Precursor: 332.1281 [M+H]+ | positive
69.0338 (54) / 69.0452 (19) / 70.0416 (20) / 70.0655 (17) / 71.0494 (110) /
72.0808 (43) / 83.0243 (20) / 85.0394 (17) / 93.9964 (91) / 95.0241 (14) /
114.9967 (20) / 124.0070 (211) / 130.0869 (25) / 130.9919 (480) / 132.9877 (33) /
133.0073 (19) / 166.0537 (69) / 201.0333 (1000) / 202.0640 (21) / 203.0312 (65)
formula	C13H21N3O5S
fragments	201.0333 C7H9N2O3S+; 130.9919 C3H3N2O2S+; 124.0070 C2H6NO3S+
groups	ester, methoxy, sulfonamide, pyrazole
smiles	CCCN(CC(=O)OC)S(=O)(=O)c1cnn(C2CCOC2)c1
instrument	Bruker timsTOF Pro 2
collision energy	40 eV
ccs	175.5
